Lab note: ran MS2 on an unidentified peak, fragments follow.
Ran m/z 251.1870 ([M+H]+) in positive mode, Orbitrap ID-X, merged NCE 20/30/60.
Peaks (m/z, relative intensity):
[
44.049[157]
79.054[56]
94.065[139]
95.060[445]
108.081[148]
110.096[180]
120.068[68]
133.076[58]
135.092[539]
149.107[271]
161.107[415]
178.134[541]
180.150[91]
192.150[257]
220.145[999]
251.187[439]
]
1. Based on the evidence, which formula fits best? C13H22N4O
2. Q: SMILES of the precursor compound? CC(=O)NCC1CCCN(C)C1c1cnn(C)c1
